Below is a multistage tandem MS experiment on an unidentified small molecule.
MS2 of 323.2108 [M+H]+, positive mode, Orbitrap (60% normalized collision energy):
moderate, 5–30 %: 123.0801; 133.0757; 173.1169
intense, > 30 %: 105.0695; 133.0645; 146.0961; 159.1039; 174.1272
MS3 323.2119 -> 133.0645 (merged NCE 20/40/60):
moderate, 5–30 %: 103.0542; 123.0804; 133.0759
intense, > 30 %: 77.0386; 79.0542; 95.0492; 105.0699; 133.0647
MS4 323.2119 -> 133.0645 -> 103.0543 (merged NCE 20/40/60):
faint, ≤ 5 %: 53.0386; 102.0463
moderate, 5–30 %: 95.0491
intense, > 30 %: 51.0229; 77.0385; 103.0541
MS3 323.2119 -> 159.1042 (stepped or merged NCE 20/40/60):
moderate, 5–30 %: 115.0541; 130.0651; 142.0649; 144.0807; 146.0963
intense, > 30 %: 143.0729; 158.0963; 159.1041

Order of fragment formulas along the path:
C21H27N2O+ -(C12H18N2)-> C9H9O+ -(CH2O)-> C8H7+
C21H27N2O+ -(C10H14NO)-> C11H13N+
- Provide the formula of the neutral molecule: C21H26N2O
- SMILES: Cc1ccc(C(=O)NCCc2ccc3c(c2)CCCN3C)cc1C
